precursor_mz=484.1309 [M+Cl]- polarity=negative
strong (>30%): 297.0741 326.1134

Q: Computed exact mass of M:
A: 449.1621
Q: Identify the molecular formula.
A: C21H27N3O6S
Q: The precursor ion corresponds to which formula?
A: C21H27ClN3O6S-
Q: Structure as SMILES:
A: O(CC)c1cc(C(=O)Nc2ccc3c(c2)N(C)S(=O)(=O)N3C)cc(OCC)c1OCC
Q: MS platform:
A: Orbitrap ID-X
Q: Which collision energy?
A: 60% (normalized)
